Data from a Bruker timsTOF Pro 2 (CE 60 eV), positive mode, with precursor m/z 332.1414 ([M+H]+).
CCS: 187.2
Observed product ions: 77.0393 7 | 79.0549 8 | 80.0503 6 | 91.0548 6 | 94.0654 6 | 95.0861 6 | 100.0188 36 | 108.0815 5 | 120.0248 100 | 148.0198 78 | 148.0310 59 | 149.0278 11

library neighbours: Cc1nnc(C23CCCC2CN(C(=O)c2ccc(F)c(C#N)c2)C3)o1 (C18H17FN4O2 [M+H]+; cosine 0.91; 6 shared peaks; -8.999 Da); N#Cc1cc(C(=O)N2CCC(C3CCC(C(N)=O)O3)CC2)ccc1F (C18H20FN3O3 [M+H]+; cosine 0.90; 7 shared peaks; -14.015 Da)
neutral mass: 331.1332
formula: C17H18FN3O3
smiles: N#Cc1cc(C(=O)NC2CCC(=O)NC2C2CCCO2)ccc1F
